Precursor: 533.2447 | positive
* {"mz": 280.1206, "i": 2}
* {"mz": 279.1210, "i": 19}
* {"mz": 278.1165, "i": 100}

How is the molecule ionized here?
[2M+Na]+
Which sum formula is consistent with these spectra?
C13H18FNO3
Instrument:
Bruker timsTOF Pro 2
CE:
20 eV
Collision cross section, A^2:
232.1
